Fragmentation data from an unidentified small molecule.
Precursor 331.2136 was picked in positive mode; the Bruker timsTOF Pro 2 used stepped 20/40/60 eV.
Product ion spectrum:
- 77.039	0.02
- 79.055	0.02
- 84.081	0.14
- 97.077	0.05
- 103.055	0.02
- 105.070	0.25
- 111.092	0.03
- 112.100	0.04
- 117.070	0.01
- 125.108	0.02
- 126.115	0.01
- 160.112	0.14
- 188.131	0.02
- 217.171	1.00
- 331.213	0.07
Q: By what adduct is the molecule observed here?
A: [M+H]+
Q: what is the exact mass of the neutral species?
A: 330.2056
Q: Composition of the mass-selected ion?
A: C18H27N4O2+
Q: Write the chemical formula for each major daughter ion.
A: 217.171 C14H21N2+, 160.112 C11H14N+, 105.070 C8H9+
Q: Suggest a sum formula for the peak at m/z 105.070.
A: C8H9+
Q: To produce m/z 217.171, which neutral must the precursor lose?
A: C4H6N2O2
Q: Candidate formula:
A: C18H26N4O2
Q: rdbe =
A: 8
Q: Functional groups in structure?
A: methoxy, tertiary amine, benzene ring, piperazine
Q: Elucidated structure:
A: COCc1noc(C(C)N2CCN(CCc3ccccc3)CC2)n1
